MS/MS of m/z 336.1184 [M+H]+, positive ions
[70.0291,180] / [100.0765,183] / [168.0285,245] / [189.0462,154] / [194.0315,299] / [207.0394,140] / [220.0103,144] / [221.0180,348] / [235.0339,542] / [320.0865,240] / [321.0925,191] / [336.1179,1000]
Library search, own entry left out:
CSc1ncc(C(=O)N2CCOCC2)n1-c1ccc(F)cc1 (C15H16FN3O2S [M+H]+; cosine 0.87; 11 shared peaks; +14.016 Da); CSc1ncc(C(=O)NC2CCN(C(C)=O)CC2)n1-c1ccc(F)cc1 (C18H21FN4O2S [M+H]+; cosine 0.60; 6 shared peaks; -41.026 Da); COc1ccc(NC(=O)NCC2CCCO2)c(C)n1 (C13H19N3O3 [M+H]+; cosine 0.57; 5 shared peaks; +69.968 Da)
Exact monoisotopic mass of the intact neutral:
335.1104
Which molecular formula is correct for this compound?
C16H18FN3O2S
Key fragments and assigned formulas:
321.0925 C15H16FN3O2S+; 320.0865 C15H15FN3O2S+; 235.0339 C11H8FN2OS+; 221.0180 C10H6FN2OS+; 194.0315 C9H7FN2S+; 189.0462 C10H6FN2O+; 100.0765 C5H10NO+; 70.0291 C3H4NO+
What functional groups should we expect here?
amide; thioether; benzene ring; morpholine; imidazole; aryl fluoride
Give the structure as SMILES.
CSc1ncc(C(=O)N2CCOC(C)C2)n1-c1ccc(F)cc1
Which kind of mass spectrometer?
Bruker timsTOF Pro 2
Collision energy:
40 eV
Collision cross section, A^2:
175.8
